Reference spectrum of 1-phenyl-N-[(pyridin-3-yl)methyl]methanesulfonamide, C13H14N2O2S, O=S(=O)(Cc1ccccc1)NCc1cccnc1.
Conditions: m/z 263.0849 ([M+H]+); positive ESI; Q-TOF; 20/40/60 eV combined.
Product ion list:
intense (> 30 %): 263.0854 [C13H15N2O2S+]	107.0611 [C6H7N2+] | moderate (5–30 %): 155.0279 [C6H7N2OS+]	108.0685 [C6H8N2+]	91.0549 [C7H7+]	80.0500 [C5H6N+]	79.0423 [C5H5N+] | faint (≤ 5 %): 94.0656 [C6H8N+]	93.0581 [C6H7N+]
Collision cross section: 157.6
